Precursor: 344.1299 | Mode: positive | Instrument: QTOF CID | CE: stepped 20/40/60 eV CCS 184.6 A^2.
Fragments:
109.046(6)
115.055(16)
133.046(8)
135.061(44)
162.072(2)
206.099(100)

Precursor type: [M+H]+. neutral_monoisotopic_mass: 343.1220. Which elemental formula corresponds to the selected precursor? C19H19FNO4+. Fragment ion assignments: 206.099 C12H13FNO+, 135.061 C9H8F+, 133.046 C9H6F+, 109.046 C7H6F+. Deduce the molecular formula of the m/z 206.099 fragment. C12H13FNO+. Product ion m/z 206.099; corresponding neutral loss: C7H6O3. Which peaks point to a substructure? 109.046 = fluorobenzyl. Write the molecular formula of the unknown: C19H18FNO4. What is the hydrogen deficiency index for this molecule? 11. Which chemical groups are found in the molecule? amide; benzene ring; aryl fluoride. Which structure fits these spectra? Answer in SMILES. O=C(NCCOc1ccc2c(c1)OCO2)C1(c2ccc(F)cc2)CC1.
